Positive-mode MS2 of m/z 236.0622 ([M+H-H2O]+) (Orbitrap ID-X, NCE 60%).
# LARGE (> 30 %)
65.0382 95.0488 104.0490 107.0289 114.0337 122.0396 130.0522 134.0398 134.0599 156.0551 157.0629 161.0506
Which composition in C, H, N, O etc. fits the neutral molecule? C11H9F2N3O2
Assign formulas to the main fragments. 157.0629 C9H7N3+; 156.0551 C9H6N3+
Single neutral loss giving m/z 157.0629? C2HF2O
Propose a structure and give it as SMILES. O=C(O)c1cnn2c(C(F)F)cc(C3CC3)nc12
